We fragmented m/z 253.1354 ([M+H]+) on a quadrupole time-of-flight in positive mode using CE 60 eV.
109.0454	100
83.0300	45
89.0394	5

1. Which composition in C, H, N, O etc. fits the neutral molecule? C13H17FN2O2
2. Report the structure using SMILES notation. O1CCCC1CN(Cc1cccc(F)c1)C(N)=O
3. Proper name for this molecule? 1-[(3-fluorophenyl)methyl]-1-[(oxolan-2-yl)methyl]urea
